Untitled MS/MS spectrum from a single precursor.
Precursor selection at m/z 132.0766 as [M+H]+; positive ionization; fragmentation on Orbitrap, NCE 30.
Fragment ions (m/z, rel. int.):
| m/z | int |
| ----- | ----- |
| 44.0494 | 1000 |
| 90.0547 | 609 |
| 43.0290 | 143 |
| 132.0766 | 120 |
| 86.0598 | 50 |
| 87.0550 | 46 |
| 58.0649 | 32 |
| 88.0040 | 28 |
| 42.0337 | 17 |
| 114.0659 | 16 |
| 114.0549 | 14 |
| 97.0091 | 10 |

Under [M+H]+, neutral M equals 132.0766 - 1.0073 = 131.0693 Da.
A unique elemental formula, C4H9N3O2, is obtained at 5 ppm (-1.2 ppm; RDBE 2).
Assigned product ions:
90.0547 C3H8NO2+, loss of CH2N2
87.0550 C3H7N2O+, loss of CH3NO
44.0494 C2H6N+, loss of C2H4N2O2
43.0290 CH3N2+, loss of C3H7NO2
Hit: creatine, C4H9N3O2, CN(CC(=O)O)C(=N)N
NP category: Amino acids and Peptides / Small peptides / Aminoacids
